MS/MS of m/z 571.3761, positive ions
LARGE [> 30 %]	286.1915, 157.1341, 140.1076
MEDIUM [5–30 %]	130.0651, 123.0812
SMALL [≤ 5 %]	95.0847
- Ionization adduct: [2M+H]+
- Molecular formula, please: C17H23N3O
- Resolved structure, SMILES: CC(NCC1CCC(C(N)=O)CC1)c1cccc(C#N)c1
- Instrument: Bruker timsTOF Pro 2
- Energy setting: 40 eV
- CCS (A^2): 237.6
